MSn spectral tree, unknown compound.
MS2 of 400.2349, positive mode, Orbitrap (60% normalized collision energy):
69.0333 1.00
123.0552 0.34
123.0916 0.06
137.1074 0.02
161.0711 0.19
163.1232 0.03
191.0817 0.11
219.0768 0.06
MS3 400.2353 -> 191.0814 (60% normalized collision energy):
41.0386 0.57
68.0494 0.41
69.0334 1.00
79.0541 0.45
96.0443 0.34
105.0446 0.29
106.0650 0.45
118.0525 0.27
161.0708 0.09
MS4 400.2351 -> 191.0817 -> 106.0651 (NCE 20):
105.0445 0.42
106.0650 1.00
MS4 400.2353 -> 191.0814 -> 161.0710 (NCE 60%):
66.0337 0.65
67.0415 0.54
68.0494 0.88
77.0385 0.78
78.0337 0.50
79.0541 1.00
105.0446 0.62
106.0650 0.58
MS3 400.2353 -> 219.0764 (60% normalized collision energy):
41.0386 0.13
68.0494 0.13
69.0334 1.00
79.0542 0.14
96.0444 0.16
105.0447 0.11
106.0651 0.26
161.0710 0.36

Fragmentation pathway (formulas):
C21H30N5O3+ -(C11H19N3O)-> C10H11N2O2+ -(C3H3NO2)-> C7H8N+
C21H30N5O3+ -(C11H19N3O)-> C10H11N2O2+ -(CH2O)-> C9H9N2O+
C21H30N5O3+ -(C10H19N3)-> C11H11N2O3+
{"adduct": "[M+H]+", "formula": "C21H29N5O3", "name": "N-[6-({METHYL[3-(1,3,5-TRIMETHYL-1H-PYRAZOL-4-YL)PROPYL]CARBAMOYL}METHOXY)PYRIDIN-3-YL]CYCLOPROPANECARBOXAMIDE", "smiles": "Cc1nn(C)c(C)c1CCCN(C)C(=O)COc1ccc(NC(=O)C2CC2)cn1"}
